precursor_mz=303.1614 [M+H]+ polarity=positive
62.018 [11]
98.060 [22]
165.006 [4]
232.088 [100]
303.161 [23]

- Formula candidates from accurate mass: C12H24F2O6 (+0.1 ppm), C16H19FN4O (-0.5 ppm), C15H26O4S (-3.5 ppm); 13 CHNOPSFCl formulas within 5 ppm
- State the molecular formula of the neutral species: C16H19FN4O
- Annotate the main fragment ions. 232.088 C12H11FN3O+, 98.060 C5H8NO+
- SMILES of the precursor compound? Cc1nccn1-c1ccc(F)cc1CNC(=O)N1CCCC1
- MS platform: Orbitrap ID-X
- CE: 30% (normalized)
